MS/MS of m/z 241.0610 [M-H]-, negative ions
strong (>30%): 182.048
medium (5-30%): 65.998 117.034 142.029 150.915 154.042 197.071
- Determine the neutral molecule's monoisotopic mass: 242.0691
- Which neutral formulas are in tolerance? C8H10F4N2O2 (+1.8 ppm), C13H10N2O3 (-3.6 ppm), C5H12ClFN6O2 (-4.8 ppm); 11 CHNOPSFCl formulas within 5 ppm
- Which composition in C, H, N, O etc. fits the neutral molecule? C13H10N2O3
- Precursor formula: C13H9N2O3-
- Key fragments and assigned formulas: 197.071 C12H9N2O-; 182.048 C11H6N2O-; 117.034 C8H5O-
- Annotated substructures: carboxylic acid; benzene ring; furan; pyrazole
- Any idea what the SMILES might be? Cn1cc(C(=O)O)c(-c2coc3ccccc23)n1
- Name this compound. 3-(1-benzofuran-3-yl)-1-methyl-1H-pyrazole-4-carboxylic acid
- Instrument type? Orbitrap ID-X
- CE: NCE 60%
